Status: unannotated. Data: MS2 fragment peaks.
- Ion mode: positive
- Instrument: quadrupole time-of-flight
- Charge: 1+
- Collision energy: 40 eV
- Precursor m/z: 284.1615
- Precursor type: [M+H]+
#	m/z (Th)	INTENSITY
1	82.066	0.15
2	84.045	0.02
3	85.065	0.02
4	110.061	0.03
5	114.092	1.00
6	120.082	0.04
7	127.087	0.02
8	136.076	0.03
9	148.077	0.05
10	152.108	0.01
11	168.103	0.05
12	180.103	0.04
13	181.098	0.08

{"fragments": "181.098 C9H13N2O2+, 114.092 C6H12NO+, 82.066 C5H8N+", "formula": "C13H21N3O4", "smiles": "COCC1(C(N)=O)CCCN1C(=O)C1CN(C(C)=O)C1"}
